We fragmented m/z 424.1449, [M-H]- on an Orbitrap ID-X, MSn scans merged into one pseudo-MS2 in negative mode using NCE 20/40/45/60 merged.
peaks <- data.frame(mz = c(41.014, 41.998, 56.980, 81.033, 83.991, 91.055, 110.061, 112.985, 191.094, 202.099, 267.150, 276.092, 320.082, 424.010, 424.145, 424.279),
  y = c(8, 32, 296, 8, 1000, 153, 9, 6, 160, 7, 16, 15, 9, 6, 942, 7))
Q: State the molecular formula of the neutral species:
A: C21H23N5O3S
Q: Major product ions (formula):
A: 191.094 C9H11N4O-; 91.055 C7H7-; 83.991 C3H2NS-; 41.998 CNO-
Q: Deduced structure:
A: O=C(c1cncs1)N1CCC(Cc2cn(CCc3ccccc3)nn2)(C(=O)O)CC1
